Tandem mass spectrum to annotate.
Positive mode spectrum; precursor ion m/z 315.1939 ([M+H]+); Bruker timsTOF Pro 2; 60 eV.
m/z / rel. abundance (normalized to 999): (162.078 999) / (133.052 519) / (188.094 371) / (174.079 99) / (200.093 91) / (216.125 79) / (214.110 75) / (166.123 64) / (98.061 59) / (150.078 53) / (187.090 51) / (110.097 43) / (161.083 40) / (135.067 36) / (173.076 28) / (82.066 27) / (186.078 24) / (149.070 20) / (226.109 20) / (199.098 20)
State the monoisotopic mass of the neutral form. 314.1855
Precursor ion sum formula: C16H23N6O+
Annotate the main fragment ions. 200.093 C10H10N5+, 188.094 C9H10N5+, 174.079 C8H8N5+, 162.078 C7H8N5+, 133.052 C6H5N4+
Q: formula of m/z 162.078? C7H8N5+
Identify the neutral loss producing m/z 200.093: C6H13NO
From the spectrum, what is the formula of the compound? C16H22N6O
How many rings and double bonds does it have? 9
Groups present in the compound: amide, aniline nitrogen, piperidine, pyrrolidine, pyrazole, pyrimidine
Best-matching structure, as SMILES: Cn1ncc2c(N3CCC(C(=O)N4CCCC4)CC3)ncnc21
